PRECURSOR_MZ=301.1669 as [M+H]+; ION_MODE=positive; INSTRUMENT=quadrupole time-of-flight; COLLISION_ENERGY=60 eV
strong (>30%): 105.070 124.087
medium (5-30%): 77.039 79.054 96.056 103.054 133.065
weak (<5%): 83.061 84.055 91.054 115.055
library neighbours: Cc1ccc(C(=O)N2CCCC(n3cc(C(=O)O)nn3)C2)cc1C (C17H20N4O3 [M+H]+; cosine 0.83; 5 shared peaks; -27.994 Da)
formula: C16H20N4O2
diagnostic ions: 91.054 = benzyl/tropylium; 77.039 = phenyl
groups: amide, benzene ring
smiles: CCC(NC(=O)C1CCOc2ccccc21)c1nc(C)n[nH]1
